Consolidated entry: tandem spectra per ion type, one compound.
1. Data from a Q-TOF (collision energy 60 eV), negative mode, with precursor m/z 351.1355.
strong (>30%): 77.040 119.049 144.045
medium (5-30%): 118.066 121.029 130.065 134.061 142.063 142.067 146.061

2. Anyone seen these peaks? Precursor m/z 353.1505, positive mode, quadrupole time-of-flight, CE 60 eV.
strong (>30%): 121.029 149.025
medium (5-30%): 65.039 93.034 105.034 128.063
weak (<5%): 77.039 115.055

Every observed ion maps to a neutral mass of 352.1428 from 351.1355 as [M-H]-; 352.1432 from 353.1505 as [M+H]+.
FORMULA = C20H20N2O4
FRAGMENTS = from the [M-H]- precursor, 146.061 C9H8NO-, 144.045 C9H6NO-, 134.061 C8H8NO-, 119.049 C8H7O-, 77.040 C6H5-
SMILES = NC(=O)C1(c2ccccc2)CCN(C(=O)c2ccc(C(=O)O)cc2)CC1
